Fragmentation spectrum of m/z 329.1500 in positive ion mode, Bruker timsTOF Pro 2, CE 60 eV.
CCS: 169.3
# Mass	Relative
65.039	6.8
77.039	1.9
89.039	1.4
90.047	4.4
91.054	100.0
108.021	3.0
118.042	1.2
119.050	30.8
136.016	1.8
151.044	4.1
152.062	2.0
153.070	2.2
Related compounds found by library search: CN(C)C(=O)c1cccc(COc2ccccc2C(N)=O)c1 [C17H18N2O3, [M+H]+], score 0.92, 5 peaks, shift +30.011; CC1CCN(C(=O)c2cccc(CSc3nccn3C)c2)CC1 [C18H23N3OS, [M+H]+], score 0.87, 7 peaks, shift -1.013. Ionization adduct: [M+H]+. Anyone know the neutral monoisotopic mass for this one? 328.1423. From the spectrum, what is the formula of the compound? C18H20N2O4. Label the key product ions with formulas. 119.050 C8H7O+; 91.054 C7H7+; 90.047 C7H6+. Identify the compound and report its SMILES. COc1cccc(C(N)=O)c1OCc1cccc(C(=O)N(C)C)c1. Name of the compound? 2-{[3-(dimethylcarbamoyl)phenyl]methoxy}-3-methoxybenzamide.
